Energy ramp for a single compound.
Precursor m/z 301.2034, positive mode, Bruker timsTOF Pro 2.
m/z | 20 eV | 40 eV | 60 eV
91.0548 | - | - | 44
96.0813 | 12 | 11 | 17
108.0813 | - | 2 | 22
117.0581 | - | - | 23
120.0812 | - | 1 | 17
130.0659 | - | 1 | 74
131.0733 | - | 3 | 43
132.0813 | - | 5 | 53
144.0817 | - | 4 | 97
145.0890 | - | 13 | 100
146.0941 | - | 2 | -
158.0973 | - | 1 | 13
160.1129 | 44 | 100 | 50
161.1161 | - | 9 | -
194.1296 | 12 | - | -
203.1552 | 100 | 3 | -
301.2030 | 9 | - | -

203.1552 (C13H19N2+) is most intense at low collision energy but is overtaken by 145.0890 (C10H11N+) at high collision energy.
Q: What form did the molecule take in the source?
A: [M+H]+
Q: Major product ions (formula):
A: 203.1552 C13H19N2+; 194.1296 C10H16N3O+; 160.1129 C11H14N+; 158.0973 C11H12N+; 145.0890 C10H11N+; 144.0817 C10H10N+; 132.0813 C9H10N+; 131.0733 C9H9N+
Q: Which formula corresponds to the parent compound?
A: C17H24N4O
Q: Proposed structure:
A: CCc1nnc(CN2CCC(Nc3cccc(C)c3)CC2)o1
Q: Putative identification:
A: 1-[(5-ethyl-1,3,4-oxadiazol-2-yl)methyl]-N-(3-methylphenyl)piperidin-4-amine
